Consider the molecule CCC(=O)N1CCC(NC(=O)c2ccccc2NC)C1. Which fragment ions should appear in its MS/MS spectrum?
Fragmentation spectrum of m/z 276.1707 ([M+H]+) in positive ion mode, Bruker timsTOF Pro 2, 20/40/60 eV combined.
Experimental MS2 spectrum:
strong (>30%): 134.0611 [C8H8NO+]
medium (5-30%): 77.0392 [C6H5+] 91.0548 [C7H7+] 106.0658 [C7H8N+] 116.0502 [C8H6N+] 276.1713 [C15H22N3O2+]
weak (<5%): 79.0550 [C6H7+]
Ion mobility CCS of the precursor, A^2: 158.4
